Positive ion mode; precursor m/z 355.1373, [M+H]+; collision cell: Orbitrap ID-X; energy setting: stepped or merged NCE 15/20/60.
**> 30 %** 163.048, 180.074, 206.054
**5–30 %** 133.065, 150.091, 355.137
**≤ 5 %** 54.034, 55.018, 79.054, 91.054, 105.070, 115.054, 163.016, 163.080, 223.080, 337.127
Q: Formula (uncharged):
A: C16H17F3N4O2
Q: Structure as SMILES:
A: FC(F)(F)Cn1ccnc1CNC(=O)NC1c2ccccc2CC1O
